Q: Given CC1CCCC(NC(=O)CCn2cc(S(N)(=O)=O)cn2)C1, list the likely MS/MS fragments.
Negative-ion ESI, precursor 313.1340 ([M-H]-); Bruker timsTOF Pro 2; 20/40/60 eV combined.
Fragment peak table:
mz|Rel. Int.|Annotation
67.0306|5|C3H3N2-
77.9661|58|NO2S-
118.9929|4|
146.0030|100|C3H4N3O2S-
234.1612|6|C13H20N3O-
313.1343|75|C13H21N4O3S-
Ion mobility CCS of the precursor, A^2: 171.3
